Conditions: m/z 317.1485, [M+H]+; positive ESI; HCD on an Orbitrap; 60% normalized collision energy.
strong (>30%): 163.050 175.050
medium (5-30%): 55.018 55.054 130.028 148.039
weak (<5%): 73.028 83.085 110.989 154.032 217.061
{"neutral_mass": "316.1423", "precursor_ion": "C17H21N2O4+", "fragments": "175.050 C9H7N2O2+, 163.050 C8H7N2O2+, 55.018 C3H3O+", "formula": "C17H20N2O4", "rdbe": "9", "groups": "ester; benzene ring", "name": "cyclohexyl 3-(1,4-dioxo-3H-phthalazin-2-yl)propanoate", "smiles": "O=C(CCn1[nH]c(=O)c2ccccc2c1=O)OC1CCCCC1"}
